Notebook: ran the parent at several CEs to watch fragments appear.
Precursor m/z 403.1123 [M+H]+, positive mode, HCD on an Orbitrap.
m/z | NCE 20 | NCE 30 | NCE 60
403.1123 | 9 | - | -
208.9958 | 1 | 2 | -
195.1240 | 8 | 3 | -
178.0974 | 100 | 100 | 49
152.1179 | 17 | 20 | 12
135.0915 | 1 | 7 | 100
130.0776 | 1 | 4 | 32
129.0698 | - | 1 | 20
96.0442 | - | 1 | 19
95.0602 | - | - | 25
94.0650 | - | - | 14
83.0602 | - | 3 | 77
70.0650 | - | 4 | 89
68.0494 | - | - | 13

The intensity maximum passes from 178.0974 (C9H12N3O+) at low energy to 135.0915 (C8H11N2+) at high energy.
Assign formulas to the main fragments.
178.0974 C9H12N3O+; 152.1179 C8H14N3+; 135.0915 C8H11N2+; 130.0776 C10H10+; 129.0698 C10H9+; 96.0442 C5H6NO+; 95.0602 C5H7N2+; 94.0650 C6H8N+
What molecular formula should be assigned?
C19H23BrN4O
In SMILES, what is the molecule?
Cc1cnn(C2CCN(C(=O)NCC3(c4cccc(Br)c4)CC3)C2)c1
